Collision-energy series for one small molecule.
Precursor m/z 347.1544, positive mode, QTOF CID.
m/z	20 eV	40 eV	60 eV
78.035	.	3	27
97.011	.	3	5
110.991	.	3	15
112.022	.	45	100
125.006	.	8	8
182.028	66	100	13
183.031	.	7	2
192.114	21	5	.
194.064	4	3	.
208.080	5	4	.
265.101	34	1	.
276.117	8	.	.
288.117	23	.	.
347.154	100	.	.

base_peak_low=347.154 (C17H23N4O2S+); base_peak_high=112.022 (C5H6NS+)
Adduct: [M+H]+
Fragments: 288.117 C15H18N3OS+; 265.101 C13H17N2O2S+; 192.114 C10H14N3O+; 182.028 C8H8NO2S+; 112.022 C5H6NS+; 110.991 C5H3OS+; 78.035 C5H4N+
Formula: C17H22N4O2S
Smiles: CC(=O)NCc1ccc(C(=O)N2CCCC(n3cc(C)cn3)C2)s1
